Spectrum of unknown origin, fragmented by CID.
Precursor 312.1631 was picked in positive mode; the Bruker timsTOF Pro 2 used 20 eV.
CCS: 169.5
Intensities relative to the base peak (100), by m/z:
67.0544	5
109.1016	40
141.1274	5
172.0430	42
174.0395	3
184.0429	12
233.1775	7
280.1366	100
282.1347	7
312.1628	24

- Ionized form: [M+H]+
- Neutral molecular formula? C16H25NO3S
- Proposed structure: c1(NCC2(CCOC)CCCC2)ccccc1S(C)(=O)=O
